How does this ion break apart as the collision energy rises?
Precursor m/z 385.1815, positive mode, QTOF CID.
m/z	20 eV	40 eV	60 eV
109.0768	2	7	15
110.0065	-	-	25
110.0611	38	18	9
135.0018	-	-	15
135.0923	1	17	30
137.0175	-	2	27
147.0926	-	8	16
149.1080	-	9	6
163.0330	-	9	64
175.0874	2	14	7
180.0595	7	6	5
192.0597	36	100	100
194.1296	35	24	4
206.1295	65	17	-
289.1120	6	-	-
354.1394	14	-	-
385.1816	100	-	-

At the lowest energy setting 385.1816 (C19H25N6OS+) is the base peak; at the highest, 192.0597 (C9H10N3S+) is.
Ionization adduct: [M+H]+
Interpreted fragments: 354.1394 C18H20N5OS+, 206.1295 C11H16N3O+, 194.1296 C10H16N3O+, 192.0597 C9H10N3S+, 175.0874 C10H11N2O+, 163.0330 C8H7N2S+, 147.0926 C9H11N2+, 137.0175 C6H5N2S+
Assigned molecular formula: C19H24N6OS
Write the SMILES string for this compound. CCc1nc(NCC2CC(=O)N(C)C2c2cnn(C)c2C)c2ccsc2n1
